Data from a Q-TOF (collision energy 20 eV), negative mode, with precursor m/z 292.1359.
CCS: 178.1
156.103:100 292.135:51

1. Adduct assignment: [M-H]-
2. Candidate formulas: C16H20FNO3 (+1.6 ppm), C11H21ClFN5O (+4.5 ppm), C10H21FN5O2P (+5.1 ppm), C16H23NO2S (-6.1 ppm), C9H17F2N7O2 (+6.8 ppm); 19 CHNOPSFCl formulas within 10 ppm
3. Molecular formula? C16H20FNO3
4. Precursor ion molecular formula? C16H19FNO3-
5. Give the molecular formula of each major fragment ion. 156.103 C8H14NO2-
6. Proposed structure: O=C(Cc1ccc(F)cc1)NC1CCCCCC1C(=O)O
7. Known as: 2-[2-(4-fluorophenyl)acetamido]cycloheptane-1-carboxylic acid
